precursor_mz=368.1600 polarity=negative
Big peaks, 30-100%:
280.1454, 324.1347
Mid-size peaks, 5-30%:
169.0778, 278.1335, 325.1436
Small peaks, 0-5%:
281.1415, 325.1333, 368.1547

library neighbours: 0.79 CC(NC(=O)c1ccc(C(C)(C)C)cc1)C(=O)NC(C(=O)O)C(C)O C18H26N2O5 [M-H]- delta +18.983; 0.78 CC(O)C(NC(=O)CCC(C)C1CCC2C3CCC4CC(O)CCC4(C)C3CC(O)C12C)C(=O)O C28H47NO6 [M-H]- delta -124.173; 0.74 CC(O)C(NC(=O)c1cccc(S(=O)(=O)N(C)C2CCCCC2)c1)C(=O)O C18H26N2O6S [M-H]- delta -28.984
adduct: [M-H]-
formula: C18H22F3N3O2
precursor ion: C18H21F3N3O2-
fragments: 324.1347 C16H17F3N3O-, 280.1454 C17H18N3O-
rdbe: 8
groups: alcohol, urea, benzene ring, indole, piperidine, trifluoromethyl
smiles: N(CCc1c[nH]c2cccc(C)c12)C(=O)N1CCC(O)(C(F)(F)F)CC1
instrument: Bruker timsTOF Pro 2
collision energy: 20/40/60 eV combined
ccs: 188.3
